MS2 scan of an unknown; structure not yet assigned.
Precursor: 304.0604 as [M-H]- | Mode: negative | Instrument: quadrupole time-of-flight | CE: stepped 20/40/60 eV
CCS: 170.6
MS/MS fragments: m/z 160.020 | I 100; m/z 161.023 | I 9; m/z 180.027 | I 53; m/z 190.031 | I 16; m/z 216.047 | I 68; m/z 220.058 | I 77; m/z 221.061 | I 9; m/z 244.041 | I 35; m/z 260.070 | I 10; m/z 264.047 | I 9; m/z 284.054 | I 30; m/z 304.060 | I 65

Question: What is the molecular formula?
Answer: C13H11F4NO3
Question: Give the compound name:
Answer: 2-{[2,2,2-trifluoro-1-(4-fluorophenyl)ethyl]carbamoyl}cyclopropane-1-carboxylic acid
Question: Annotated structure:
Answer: O=C(O)C1CC1C(=O)NC(c1ccc(F)cc1)C(F)(F)F
